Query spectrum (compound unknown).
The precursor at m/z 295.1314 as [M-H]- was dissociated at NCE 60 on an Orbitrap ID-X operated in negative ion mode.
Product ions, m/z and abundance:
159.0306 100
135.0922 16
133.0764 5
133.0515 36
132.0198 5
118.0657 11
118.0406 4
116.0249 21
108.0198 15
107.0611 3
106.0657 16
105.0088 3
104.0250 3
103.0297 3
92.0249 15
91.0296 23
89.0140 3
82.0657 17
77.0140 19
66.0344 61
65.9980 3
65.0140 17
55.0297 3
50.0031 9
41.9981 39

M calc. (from [M-H]-): 295.1314 + 1.0073 = 296.1387 Da
There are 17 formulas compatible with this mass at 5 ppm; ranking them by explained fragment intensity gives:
C15H16N6O +0.4 ppm, 100%
C12H17FN6O2 -3.5 ppm, 100%
C14H20N2O5 +4.9 ppm, 56%
C11H21FN2O6 +1.1 ppm, 49%
Candidate C15H16N6O preferred (+0.4 ppm, RDBE 11); candidates such as C12H17FN6O2 achieve the same coverage only with more heteroatom kinds.
Assign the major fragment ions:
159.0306 C7H3N4O-, loss of C8H12N2
133.0515 C6H5N4-, loss of C9H10N2O
116.0249 C6H2N3-, loss of C9H13N3O
91.0296 C5H3N2-, loss of C10H12N4O
41.9981 CNO-, loss of C14H15N5; cyanate
The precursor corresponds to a C15H16N6O species with structure c1(NC(=O)c2c3c(nn2C)CCCC3)ccc2ncnn2c1.
